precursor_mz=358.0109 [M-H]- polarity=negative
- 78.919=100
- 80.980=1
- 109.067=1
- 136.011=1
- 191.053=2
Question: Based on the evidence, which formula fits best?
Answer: C14H18BrNO3S
Question: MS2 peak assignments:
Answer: 78.919 Br-
Question: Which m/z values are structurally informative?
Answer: 78.919 = bromide
Question: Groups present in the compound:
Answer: carboxylic acid, amide, thiophene, aryl bromide
Question: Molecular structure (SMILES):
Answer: CN(Cc1csc(Br)c1)C(=O)C1CCCC(C(=O)O)C1
Question: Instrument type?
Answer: Bruker timsTOF Pro 2
Question: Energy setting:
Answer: 60 eV
Question: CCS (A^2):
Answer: 180.4
